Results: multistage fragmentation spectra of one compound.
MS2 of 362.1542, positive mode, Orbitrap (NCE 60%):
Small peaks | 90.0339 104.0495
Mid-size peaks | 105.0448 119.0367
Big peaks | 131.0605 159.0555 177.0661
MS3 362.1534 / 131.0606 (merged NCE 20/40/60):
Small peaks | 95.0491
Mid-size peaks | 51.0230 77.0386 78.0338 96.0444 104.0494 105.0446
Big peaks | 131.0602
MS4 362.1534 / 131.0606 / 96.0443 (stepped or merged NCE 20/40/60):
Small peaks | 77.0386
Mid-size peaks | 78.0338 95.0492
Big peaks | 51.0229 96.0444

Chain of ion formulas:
C18H24N3O3S+, minus C10H17NO3S gives C8H7N2+
What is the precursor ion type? [M+H]+. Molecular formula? C18H23N3O3S. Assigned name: 4-{3-methylimidazo[1,5-a]pyridine-1-carbonyl}-1lambda6-thia-4-azaspiro[5.5]undecane-1,1-dione. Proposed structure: Cc1nc(C(=O)N2CCS(=O)(=O)C3(CCCCC3)C2)c2ccccn12.
